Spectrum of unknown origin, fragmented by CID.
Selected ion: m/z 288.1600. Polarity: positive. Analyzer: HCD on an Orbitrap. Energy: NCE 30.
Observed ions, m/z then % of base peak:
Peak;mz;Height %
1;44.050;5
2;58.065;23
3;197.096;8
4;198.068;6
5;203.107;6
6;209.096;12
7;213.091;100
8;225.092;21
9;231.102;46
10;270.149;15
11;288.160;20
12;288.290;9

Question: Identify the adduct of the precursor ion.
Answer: [M+H]+
Question: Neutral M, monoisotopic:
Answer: 287.1521
Question: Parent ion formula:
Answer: C17H22NO3+
Question: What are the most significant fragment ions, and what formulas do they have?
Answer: 231.102 C14H15O3+; 213.091 C14H13O2+; 58.065 C3H8N+
Question: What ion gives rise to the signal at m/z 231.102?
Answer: C14H15O3+
Question: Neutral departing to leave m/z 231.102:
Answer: C3H7N
Question: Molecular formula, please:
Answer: C17H21NO3
Question: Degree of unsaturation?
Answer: 8
Question: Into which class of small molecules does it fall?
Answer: Amaryllidaceae alkaloids / Galanthamine-type amaryllidaceae alkaloids
Question: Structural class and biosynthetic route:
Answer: Alkaloids > Tyrosine alkaloids > Amarylidaceae alkaloids
Question: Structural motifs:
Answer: alcohol, methoxy, tertiary amine, benzene ring
Question: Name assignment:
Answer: galanthamine
Question: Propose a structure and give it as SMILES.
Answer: COc1ccc2c3c1OC1CC(O)C=CC31CCN(C)C2
Question: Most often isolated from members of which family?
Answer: Amaryllidaceae
